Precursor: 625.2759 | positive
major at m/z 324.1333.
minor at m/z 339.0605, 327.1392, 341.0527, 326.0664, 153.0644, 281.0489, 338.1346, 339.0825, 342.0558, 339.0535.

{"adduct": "[2M+Na]+", "formula": "C16H19N3O3", "smiles": "Cc1noc(CCCC(=O)N2CCc3ccc(O)cc3C2)n1", "name": "1-(7-hydroxy-1,2,3,4-tetrahydroisoquinolin-2-yl)-4-(3-methyl-1,2,4-oxadiazol-5-yl)butan-1-one", "instrument": "Bruker timsTOF Pro 2", "collision_energy": "40 eV", "ccs": "236.7"}
